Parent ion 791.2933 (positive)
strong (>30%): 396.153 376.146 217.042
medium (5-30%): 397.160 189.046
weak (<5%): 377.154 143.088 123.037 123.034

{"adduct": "[2M+H]+", "formula": "C22H19F2N3O2", "precursor_ion": "C44H39F4N6O4+", "fragments": "189.046 C10H6FN2O+", "groups": "amide; benzene ring; pyrrolidine; aryl fluoride", "smiles": "Cc1ccccc1C1(F)CCN(C(=O)c2ccc(=O)n(-c3ccc(F)cc3)n2)C1", "instrument": "Bruker timsTOF Pro 2", "collision_energy": "stepped 20/40/60 eV", "ccs": "283.3"}
